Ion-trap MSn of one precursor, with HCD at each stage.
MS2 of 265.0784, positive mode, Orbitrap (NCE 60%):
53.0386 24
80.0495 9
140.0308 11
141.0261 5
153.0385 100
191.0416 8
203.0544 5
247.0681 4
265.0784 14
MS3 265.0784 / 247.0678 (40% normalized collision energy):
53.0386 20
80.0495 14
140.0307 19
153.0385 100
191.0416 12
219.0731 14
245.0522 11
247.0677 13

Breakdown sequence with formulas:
C13H11F2N2O2+, minus H2O gives C13H9F2N2O+
Determine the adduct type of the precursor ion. [M+H]+. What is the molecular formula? C13H10F2N2O2. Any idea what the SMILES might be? O=C(O)c1nn(-c2cccc(F)c2F)c2c1CCC2. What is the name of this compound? 1-(2,3-difluorophenyl)-1H,4H,5H,6H-cyclopenta[c]pyrazole-3-carboxylic acid.
